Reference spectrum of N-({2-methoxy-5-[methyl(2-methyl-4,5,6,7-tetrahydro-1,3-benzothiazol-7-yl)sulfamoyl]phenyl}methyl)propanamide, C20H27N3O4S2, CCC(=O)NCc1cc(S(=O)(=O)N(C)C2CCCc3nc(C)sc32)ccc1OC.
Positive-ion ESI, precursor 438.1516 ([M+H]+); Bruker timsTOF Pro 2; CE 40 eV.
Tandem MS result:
111.027 | 10%; 136.076 | 5%; 137.063 | 5%;
150.038 | 2%; 152.054 | 100%; 179.065 | 5%;
181.080 | 3%; 184.043 | 5%; 185.028 | 3%;
214.054 | 5%; 256.065 | 3%
